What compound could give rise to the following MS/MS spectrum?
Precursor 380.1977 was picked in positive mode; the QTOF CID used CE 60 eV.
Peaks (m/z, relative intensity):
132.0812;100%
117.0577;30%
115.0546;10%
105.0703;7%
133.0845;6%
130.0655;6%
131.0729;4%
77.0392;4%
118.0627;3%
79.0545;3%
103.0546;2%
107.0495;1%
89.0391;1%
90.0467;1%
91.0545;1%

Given [M+H]+, one obtains M = 380.1977 - 1.0073 = 379.1904 Da.
Candidates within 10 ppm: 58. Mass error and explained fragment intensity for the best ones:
C19H26FN3O4 -0.8 ppm, 94%
C20H30NO4P -2.2 ppm, 94%
C22H25N3O3 +2.2 ppm, 94%
C20H22FN7 -4.3 ppm, 94%
C15H22FN9O2 +6.3 ppm, 95%
Fragment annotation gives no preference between C22H25N3O3 and C15H22FN9O2; C22H25N3O3 is the formula (+2.2 ppm, RDBE 12).
Annotated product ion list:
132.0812 C9H10N+, loss of C13H16N2O3
131.0729 C9H9N+, loss of C13H17N2O3
130.0655 C9H8N+, loss of C13H18N2O3
117.0577 C8H7N+, loss of C14H19N2O3
115.0546 C9H7+, loss of C13H19N3O3
105.0703 C8H9+, loss of C14H17N3O3
77.0392 C6H5+, loss of C16H21N3O3; phenyl
These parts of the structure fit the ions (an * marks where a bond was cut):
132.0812 *CN1CCc2ccccc21
131.0729 *CN1CCc2ccccc21
130.0655 *CN1CCc2ccccc21
117.0577 *N1CCc2ccccc21
So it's COc1cccc(C(=O)N2CCN(C(=O)CN3CCc4ccccc43)CC2)c1, which fits C22H25N3O3.
